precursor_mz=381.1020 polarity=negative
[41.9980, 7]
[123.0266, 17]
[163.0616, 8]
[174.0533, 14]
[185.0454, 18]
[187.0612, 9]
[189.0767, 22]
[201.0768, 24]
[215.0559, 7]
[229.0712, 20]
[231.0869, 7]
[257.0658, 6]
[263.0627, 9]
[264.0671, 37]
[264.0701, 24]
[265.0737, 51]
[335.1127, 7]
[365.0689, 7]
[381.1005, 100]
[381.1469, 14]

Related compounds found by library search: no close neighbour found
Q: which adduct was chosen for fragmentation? [M-H]-
Write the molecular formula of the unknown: C19H18N4O3S
What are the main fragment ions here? 229.0712 C11H9N4O2-, 201.0768 C10H9N4O-, 189.0767 C9H9N4O-, 185.0454 C9H5N4O-, 123.0266 C7H7S-
Which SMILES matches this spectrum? CSc1ccccc1C(=O)Nc1nn(C)c2c1C(c1ccco1)CC(=O)N2
Instrument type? Orbitrap ID-X
Collision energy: NCE 20/45/60 merged
